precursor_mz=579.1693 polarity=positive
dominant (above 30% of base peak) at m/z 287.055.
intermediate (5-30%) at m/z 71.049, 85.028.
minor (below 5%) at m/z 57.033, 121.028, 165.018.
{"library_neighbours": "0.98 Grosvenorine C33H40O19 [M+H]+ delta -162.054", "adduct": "[M+H]+", "candidate_formulas": "C25H20F6N8O2 (+1.2 ppm), C23H34F4O8S2 (-1.9 ppm), C27H30O14 (-2.6 ppm), C25H32Cl2F3N4O2P (+4.9 ppm); 401 CHNOPSFCl formulas within 5 ppm", "formula": "C27H30O14", "fragments": "287.055 C15H11O6+, 85.028 C4H5O2+, 71.049 C4H7O+, 57.033 C3H5O+", "groups": "phenol, alcohol, glycoside, benzene ring", "smiles": "CC1OC(Oc2cc(O)c3c(=O)c(OC4OC(C)C(O)C(O)C4O)c(-c4ccc(O)cc4)oc3c2)C(O)C(O)C1O", "name": "Kaempferitrin", "reported_from": "Arabidopsis thaliana, Chenopodiastrum murale and others", "instrument": "Orbitrap ID-X", "collision_energy": "60% (normalized)"}
